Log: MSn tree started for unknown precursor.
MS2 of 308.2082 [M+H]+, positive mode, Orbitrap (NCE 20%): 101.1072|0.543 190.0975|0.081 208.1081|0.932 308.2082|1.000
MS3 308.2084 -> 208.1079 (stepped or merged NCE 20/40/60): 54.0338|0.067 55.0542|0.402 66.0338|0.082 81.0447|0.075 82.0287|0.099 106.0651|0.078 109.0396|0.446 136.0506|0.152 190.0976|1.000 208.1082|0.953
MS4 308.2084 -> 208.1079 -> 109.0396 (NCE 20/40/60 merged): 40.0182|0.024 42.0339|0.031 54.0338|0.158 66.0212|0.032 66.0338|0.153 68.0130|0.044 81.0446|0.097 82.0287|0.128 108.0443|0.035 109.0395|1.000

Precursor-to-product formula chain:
C15H26N5O2+ -(C5H12N2)-> C10H14N3O2+ -(C5H9NO)-> C5H5N2O+
Formula: C15H25N5O2
Smiles: COc1nccc(C(=O)NCC(C)(C)N2CCN(C)CC2)n1
